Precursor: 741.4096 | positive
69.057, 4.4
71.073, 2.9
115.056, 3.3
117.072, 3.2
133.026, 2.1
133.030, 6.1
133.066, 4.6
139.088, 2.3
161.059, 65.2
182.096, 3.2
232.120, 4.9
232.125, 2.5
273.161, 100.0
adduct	[2M+H]+
formula	C20H26N4O3
fragments	133.066 C9H9O+, 133.030 C8H5O2+, 69.057 C4H7N+
rdbe	10
smiles	C=CCOc1ccccc1C(=O)N1CCN(C(C)c2nc(CC)no2)CC1
instrument	Bruker timsTOF Pro 2
collision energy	60 eV
ccs	275.9
